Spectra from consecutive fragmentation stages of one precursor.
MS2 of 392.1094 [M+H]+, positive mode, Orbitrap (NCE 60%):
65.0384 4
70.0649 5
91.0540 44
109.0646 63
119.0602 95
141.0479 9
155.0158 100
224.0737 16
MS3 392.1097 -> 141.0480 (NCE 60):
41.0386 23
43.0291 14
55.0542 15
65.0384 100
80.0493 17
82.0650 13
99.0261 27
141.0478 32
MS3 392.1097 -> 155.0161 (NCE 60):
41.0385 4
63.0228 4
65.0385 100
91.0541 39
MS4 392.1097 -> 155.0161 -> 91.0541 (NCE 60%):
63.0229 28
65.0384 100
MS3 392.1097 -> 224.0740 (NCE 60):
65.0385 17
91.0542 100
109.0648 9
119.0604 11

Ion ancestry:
C18H22N3O3S2+ -(C12H13NO3S)-> C6H9N2S+
C18H22N3O3S2+ -(C11H15N3OS)-> C7H7O2S+ -(O2S)-> C7H7+
C18H22N3O3S2+ -(C7H8N2OS)-> C11H14NO2S+
FORMULA: C18H21N3O3S2
SMILES: Cc1ccc(S(=O)(=O)N2CCCC2C(=O)Nc2nc3c(s2)CCC3)cc1
